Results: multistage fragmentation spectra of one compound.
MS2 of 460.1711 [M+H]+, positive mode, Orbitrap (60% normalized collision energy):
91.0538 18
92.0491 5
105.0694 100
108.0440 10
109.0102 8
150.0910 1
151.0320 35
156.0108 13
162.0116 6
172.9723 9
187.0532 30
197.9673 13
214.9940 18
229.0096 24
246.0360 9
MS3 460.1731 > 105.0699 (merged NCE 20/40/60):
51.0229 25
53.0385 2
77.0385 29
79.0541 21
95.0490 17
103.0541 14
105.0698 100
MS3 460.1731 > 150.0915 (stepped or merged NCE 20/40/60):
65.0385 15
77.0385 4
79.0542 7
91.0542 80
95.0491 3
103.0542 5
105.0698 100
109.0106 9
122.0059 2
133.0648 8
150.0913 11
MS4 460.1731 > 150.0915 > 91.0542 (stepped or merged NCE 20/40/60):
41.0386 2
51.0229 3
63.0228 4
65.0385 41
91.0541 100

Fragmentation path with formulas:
C23H30N3O3S2+ -(C15H21N3O3S2)-> C8H9+
C23H30N3O3S2+ -(C14H18N2O2S2)-> C9H12NO+ -(C2H5NO)-> C7H7+
Give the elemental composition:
C23H29N3O3S2
What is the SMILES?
CN(C1CCCCC1)S(=O)(=O)c1ccc(NC(=S)NC(=O)CCc2ccccc2)cc1
